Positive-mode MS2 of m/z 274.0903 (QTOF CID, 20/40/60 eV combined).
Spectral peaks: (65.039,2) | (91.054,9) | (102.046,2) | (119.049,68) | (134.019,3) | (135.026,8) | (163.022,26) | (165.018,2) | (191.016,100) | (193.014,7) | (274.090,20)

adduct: [M+H-H2O]+
formula: C15H17NO3S
smiles: Cc1ccc(-c2ccc(C(=O)NCC3(CO)CC3)s2)o1
